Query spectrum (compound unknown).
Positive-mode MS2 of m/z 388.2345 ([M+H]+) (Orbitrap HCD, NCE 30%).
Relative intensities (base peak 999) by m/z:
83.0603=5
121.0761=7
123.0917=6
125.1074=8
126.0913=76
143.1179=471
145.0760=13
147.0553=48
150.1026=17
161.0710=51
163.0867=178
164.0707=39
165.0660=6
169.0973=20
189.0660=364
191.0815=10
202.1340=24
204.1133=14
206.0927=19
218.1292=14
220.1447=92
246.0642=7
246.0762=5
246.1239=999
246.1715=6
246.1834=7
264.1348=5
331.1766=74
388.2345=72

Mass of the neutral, [M+H]+ basis: 388.2345 - 1.0073 = 387.2272 Da
22 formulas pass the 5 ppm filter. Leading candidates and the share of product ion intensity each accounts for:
C11H31FN9O3P +0.2 ppm, 86%
C20H29N5O3 +0.5 ppm, 100%
C15H30ClN9O +2.7 ppm, 92%
Note: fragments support C20H29N5O3 best. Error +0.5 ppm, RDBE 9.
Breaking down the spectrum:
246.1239 C13H16N3O2+, loss of C7H14N2O
220.1447 C12H18N3O+, loss of C8H12N2O2
189.0660 C10H9N2O2+, loss of C10H21N3O
163.0867 C9H11N2O+, loss of C11H19N3O2
143.1179 C7H15N2O+, loss of C13H15N3O2
Cleaved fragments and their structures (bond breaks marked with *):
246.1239 *C(=O)C1CCC(=O)N(C2CC2)C1c1cncn1C
220.1447 *C1CCC(=O)N(C2CC2)C1c1cncn1C
143.1179 *N1CCCC(CC(N)=O)C1
Solution: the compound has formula C20H29N5O3 and SMILES Cn1cncc1C1C(C(=O)N2CCCC(CC(N)=O)C2)CCC(=O)N1C1CC1.
